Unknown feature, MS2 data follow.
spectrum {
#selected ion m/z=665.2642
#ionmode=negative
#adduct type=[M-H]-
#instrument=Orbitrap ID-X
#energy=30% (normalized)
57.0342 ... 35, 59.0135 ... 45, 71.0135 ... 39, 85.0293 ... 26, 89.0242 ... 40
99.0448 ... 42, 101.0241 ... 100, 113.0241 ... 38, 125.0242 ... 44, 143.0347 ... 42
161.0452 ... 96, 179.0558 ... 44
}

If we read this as [M-H]-, the neutral should be 665.2642 + 1.0073 = 666.2715 Da.
Searched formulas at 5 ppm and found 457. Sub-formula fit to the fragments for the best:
C35H35FN8O5 0.0 ppm, 100%
C30H48Cl2F4O7 +0.2 ppm, 100%
C29H46O17 -3.0 ppm, 100%
Coverage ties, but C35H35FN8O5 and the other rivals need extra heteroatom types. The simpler C29H46O17 is right (-3.0 ppm; RDBE 7).
Observed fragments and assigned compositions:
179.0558 C6H11O6-, loss of C23H34O11
161.0452 C6H9O5-, loss of C23H36O12
143.0347 C6H7O4-, loss of C23H38O13
125.0242 C6H5O3-, loss of C23H40O14
101.0241 C4H5O3-, loss of C25H40O14
99.0448 C5H7O2-, loss of C24H38O15
59.0135 C2H3O2-, loss of C27H42O15; acetate or sugar cross-ring ion
Possible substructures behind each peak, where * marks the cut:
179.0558 *OC1OC(CO)C(O)C(O)C1O
161.0452 *OC(=O)CC(C)(O)CC(=O)O
143.0347 *C(=O)CC(C)(O)CC(=O)O
101.0241 *C(C)(O)CC(=O)O
Class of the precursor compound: Lipids and lipid-like molecules > Saccharolipids
Match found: C29H46O17 / C=CC(C)(CCC=C(C)C(=O)OC)OC1OC(COC(=O)CC(C)(O)CC(=O)O)C(OC2OC(CO)C(O)C(O)C2O)C(O)C1O
